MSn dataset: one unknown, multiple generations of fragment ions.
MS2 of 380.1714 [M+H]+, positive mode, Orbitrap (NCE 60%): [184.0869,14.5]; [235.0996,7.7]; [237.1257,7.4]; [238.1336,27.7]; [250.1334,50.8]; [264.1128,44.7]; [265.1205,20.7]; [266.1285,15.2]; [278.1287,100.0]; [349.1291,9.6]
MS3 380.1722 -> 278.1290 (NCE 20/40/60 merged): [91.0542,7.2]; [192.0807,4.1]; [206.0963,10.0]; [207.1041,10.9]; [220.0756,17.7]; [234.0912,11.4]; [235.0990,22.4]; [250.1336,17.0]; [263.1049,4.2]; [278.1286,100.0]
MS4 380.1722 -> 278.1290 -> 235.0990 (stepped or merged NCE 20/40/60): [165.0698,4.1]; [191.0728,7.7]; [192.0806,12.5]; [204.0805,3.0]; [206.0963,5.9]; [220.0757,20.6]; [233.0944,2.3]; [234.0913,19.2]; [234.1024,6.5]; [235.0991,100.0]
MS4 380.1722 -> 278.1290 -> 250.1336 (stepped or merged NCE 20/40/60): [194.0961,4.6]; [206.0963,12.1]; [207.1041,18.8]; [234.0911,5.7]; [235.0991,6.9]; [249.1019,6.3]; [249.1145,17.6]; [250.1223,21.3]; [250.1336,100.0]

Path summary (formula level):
C20H22N5O3+ -(C3H6N2O2)-> C17H16N3O+ -(CH3N2)-> C16H13NO+
C20H22N5O3+ -(C3H6N2O2)-> C17H16N3O+ -(CO)-> C16H16N3+
Which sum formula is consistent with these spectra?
C20H21N5O3
SMILES:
CNC(=O)NC(=O)Cn1c2c(c(=O)n3nc(-c4cccc(C)c4)cc13)CCC2
